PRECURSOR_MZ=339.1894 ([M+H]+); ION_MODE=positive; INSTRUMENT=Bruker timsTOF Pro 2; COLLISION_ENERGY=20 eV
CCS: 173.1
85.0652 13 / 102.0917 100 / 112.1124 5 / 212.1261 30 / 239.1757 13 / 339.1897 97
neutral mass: 338.1817
formula: C15H25F3N2O3
fragments: 239.1757 C13H23N2O2+; 212.1261 C9H17F3NO+; 112.1124 C7H14N+; 102.0917 C5H12NO+; 85.0652 C5H9O+
name: 3-(3-methyloxolan-3-yl)-1-{[2-(2,2,2-trifluoroethoxy)cyclohexyl]methyl}urea
smiles: CC1(NC(=O)NCC2CCCCC2OCC(F)(F)F)CCOC1
